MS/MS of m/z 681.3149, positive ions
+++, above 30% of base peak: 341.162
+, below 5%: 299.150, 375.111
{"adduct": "[2M+H]+", "neutral_mass": "340.1535", "formula": "C18H20N4O3", "fragments": "341.162 C18H21N4O3+, 299.150 C16H19N4O2+", "smiles": "CC1CC(=O)NCCN1C(=O)c1ccc(=O)n(Cc2ccccc2)n1", "instrument": "Bruker timsTOF Pro 2", "collision_energy": "20 eV", "ccs": "242.2"}
